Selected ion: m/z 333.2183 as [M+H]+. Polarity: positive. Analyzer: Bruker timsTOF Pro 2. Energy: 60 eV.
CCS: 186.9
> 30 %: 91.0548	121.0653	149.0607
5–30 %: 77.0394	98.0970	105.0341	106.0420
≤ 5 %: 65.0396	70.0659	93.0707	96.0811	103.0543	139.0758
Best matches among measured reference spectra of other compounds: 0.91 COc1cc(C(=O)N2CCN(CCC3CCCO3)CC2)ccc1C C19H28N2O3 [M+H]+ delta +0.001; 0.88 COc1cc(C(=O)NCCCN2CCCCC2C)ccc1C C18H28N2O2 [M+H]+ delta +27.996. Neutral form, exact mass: 332.2100. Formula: C19H28N2O3. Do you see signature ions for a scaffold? 105.0341 = benzoyl, 77.0394 = phenyl. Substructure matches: amide, methoxy, tertiary amine, benzene ring, piperidine. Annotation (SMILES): COc1cc(C(=O)NC2CCN(CC3CCOC3)CC2)ccc1C. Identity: 3-methoxy-4-methyl-N-{1-[(oxolan-3-yl)methyl]piperidin-4-yl}benzamide.
